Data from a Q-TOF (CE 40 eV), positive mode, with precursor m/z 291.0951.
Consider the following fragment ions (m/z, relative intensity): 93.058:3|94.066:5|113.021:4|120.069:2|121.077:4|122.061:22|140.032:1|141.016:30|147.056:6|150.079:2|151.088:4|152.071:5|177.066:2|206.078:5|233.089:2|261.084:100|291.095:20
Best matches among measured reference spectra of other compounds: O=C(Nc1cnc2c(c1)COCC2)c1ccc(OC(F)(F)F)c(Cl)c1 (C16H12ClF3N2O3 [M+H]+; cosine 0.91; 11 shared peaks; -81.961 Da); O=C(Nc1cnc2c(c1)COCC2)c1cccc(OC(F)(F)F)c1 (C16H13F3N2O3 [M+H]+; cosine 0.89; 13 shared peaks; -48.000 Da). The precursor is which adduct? [M+H]+. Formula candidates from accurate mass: C7H19FN4O3S2 (-1.5 ppm), C8H12F2N8S (+1.6 ppm), C10H18N4O2S2 (+2.4 ppm), C15H12F2N2O2 (+3.9 ppm), C9H15ClN6O3 (-5.5 ppm); 43 CHNOPSFCl formulas within 10 ppm. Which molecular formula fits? C15H12F2N2O2. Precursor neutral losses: CH2O (formaldehyde) to 261.084. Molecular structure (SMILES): C1OCCc2ncc(NC(=O)c3ccc(F)c(F)c3)cc21.
